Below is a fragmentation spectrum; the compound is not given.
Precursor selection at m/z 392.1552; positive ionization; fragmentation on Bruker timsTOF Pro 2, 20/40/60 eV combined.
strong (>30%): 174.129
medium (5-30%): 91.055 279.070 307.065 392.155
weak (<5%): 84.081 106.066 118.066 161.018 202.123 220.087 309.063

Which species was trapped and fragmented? [M+H]+. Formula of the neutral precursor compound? C21H21N5OS. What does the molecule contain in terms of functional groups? amide, thioether, benzene ring, piperidine, imidazole. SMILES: O=C(C(Sc1nnc2[nH]c3ccccc3n12)c1ccccc1)N1CCCCC1.
